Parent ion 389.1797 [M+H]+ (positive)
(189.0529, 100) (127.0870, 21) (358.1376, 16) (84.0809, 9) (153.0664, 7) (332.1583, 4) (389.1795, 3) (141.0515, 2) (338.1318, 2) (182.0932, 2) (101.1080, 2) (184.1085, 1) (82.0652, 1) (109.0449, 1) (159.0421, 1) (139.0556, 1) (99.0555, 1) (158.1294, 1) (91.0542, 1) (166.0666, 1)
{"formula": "C17H23F3N4O3", "rdbe": "7", "smiles": "C1CN(C(=O)NCc2ccc(OC)cc2C(F)(F)F)CCC1NC(=O)NC", "instrument": "Bruker timsTOF Pro 2", "collision_energy": "stepped 20/40/60 eV", "ccs": "186.4"}
